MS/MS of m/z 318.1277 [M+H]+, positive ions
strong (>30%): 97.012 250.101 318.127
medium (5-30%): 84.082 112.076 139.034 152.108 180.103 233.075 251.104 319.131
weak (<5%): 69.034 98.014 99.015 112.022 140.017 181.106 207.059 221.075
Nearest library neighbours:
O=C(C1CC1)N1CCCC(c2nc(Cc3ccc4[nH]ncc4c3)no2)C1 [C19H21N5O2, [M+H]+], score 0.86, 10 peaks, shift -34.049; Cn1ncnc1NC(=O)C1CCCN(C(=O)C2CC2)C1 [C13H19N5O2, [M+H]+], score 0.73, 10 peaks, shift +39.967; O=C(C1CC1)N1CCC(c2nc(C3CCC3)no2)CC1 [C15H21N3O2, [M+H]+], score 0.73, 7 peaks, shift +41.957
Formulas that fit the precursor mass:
C16H19N3O2S (+2.0 ppm), C13H23ClF3NS (+3.9 ppm), C10H22Cl2FN5O (+5.9 ppm), C11H17F2N7S (-9.5 ppm), C9H20FN3O8 (-9.5 ppm); 48 CHNOPSFCl formulas within 10 ppm
From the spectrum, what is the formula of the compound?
C16H19N3O2S
Precursor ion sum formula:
C16H20N3O2S+
MS2 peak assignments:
250.101 C12H16N3OS+; 112.076 C6H10NO+; 97.012 C5H5S+
Can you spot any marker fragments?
84.082 = tetrahydropyridinium (piperidine type)
Can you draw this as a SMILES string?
C1CC1C(=O)N1CCCC(c2nc(Cc3cccs3)no2)C1
Compound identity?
1-cyclopropanecarbonyl-3-{3-[(thiophen-2-yl)methyl]-1,2,4-oxadiazol-5-yl}piperidine
MS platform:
Bruker timsTOF Pro 2
CE:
20/40/60 eV combined
Collision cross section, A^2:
166.5
